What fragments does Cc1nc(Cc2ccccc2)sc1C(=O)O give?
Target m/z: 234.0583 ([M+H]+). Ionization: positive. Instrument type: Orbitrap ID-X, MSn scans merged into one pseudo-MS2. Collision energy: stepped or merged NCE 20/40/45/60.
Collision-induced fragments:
30-100%: 234.058 [C12H12NO2S+], 156.011 [C6H6NO2S+]
5-30%: 128.016 [C5H6NOS+], 91.054 [C7H7+], 72.003, 70.995, 42.034
